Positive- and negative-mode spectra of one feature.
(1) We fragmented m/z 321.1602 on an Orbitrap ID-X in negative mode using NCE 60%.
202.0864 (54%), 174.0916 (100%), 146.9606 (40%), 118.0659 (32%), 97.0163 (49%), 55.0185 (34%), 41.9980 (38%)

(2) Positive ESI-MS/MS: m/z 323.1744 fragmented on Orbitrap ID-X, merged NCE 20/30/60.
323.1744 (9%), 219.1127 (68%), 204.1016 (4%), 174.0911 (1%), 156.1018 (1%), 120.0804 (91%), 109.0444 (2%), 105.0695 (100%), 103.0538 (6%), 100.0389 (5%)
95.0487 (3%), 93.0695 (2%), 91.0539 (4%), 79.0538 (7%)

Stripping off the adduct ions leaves 322.1675 from 321.1602 as [M-H]-, 322.1671 from 323.1744 as [M+H]+.
Proposed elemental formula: C20H22N2O2. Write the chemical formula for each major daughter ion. from the [M-H]- precursor, 202.0864 C12H12NO2-, 174.0916 C11H12NO-, 97.0163 C4H3NO2-, 55.0185 C3H3O-, 41.9980 CNO-. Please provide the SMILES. Cc1ccc(N2CC(C(=O)NC(C)c3ccccc3)CC2=O)cc1. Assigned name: 1-(4-methylphenyl)-5-oxo-N-(1-phenylethyl)pyrrolidine-3-carboxamide.
